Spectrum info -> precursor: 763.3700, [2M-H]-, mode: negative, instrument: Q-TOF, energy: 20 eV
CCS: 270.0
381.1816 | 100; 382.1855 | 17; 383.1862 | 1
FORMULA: C22H26N2O4
